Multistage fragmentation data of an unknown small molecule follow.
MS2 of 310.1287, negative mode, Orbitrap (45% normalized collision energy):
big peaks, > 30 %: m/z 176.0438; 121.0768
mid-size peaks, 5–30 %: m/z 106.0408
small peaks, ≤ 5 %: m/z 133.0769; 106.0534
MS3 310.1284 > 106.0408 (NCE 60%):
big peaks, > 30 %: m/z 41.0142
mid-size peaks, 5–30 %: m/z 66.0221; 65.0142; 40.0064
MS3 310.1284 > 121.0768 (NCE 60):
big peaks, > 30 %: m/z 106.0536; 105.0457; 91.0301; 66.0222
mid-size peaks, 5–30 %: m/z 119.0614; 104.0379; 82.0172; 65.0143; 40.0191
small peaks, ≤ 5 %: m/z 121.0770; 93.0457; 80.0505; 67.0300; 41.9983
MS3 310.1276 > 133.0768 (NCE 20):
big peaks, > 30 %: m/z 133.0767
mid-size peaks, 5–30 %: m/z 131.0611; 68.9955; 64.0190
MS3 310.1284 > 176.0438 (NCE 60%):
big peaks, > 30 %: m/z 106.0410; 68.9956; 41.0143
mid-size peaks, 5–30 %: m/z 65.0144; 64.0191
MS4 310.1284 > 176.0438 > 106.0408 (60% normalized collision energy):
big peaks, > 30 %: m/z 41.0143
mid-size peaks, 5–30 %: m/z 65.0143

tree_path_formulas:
C14H15F3N5- -(C9H11F3N2)-> C5H4N3-
C14H15F3N5- -(C7H6F3N3)-> C7H9N2-
C14H15F3N5- -(C6H6F3N3)-> C8H9N2-
C14H15F3N5- -(C8H10N2)-> C6H5F3N3- -(CHF3)-> C5H4N3-
Adduct: [M-H]-
Formula: C14H16F3N5
Smiles: Cc1cc(C(F)(F)F)nc(N2CCC(c3ncc[nH]3)CC2)n1
